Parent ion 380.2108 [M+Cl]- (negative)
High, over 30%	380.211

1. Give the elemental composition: C20H31N3O2
2. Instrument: Orbitrap ID-X
3. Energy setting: stepped or merged NCE 15/20/60
